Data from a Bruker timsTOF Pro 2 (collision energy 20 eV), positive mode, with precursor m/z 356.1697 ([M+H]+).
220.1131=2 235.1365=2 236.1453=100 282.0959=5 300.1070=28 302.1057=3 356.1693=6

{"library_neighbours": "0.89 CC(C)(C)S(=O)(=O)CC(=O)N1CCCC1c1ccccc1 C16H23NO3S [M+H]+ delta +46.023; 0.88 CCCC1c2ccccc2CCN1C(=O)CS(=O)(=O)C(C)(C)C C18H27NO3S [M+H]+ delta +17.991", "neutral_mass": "355.1617", "candidate_formulas": "C18H26FNO3S (+1.9 ppm), C13H30ClN5S2 (-1.9 ppm), C16H25F4NOS (+8.8 ppm); 48 CHNOPSFCl formulas within 10 ppm", "formula": "C18H26FNO3S", "smiles": "CC(C)(C)S(=O)(=O)CC(=O)N1CCC(Cc2cccc(F)c2)CC1"}
